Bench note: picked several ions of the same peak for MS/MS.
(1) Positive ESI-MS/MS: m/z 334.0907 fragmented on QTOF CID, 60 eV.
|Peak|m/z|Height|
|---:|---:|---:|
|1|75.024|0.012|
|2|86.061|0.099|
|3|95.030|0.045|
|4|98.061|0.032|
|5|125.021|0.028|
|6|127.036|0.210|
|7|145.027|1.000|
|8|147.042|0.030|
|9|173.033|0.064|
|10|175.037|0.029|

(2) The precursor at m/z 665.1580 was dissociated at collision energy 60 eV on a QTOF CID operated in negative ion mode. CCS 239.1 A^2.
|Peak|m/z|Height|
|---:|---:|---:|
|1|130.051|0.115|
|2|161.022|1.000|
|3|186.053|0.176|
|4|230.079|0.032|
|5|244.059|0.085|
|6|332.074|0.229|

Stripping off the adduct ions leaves 333.0834 from 334.0907 as [M+H]+; 333.0826 from 665.1580 as [2M-H]-.
Formula: C14H14F3NO5
Fragments: from the [2M-H]- precursor, 244.059 C11H9F3NO2-, 186.053 C9H7F3N-, 161.022 C7H4F3O-, 130.051 C5H8NO3-
Smiles: O=C(O)C1CN(C(=O)COc2ccc(C(F)(F)F)cc2)CCO1
